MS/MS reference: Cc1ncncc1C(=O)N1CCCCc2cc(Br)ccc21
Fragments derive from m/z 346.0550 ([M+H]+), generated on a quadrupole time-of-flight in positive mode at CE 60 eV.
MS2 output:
STRONG, 30-100% at m/z 66.0339, 93.0442, 94.0287, 96.0443, 121.0406, 144.0821.
MEDIUM, 5-30% at m/z 117.0572, 123.0556, 130.0665, 145.0891, 155.0735, 183.9783, 185.9753, 198.0802, 224.0822, 231.9770, 261.9688, 266.1275.
Collision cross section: 173.6
